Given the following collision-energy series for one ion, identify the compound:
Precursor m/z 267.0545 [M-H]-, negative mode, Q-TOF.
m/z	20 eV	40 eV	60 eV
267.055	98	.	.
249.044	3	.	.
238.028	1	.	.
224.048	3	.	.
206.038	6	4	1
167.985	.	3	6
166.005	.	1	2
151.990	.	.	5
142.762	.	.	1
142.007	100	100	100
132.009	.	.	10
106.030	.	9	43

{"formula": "C12H13ClN2O3", "smiles": "O=C1CCC(C(=O)Nc2cc(Cl)ccc2O)CN1"}
